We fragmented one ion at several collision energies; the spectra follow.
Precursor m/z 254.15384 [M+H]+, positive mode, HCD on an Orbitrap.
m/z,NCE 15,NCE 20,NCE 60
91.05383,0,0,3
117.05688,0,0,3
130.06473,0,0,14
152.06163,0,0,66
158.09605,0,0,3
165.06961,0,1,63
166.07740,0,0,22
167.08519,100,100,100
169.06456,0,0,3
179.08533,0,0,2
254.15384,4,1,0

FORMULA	C17H19NO
SMILES	CC1C(O)CN1C(c1ccccc1)c1ccccc1
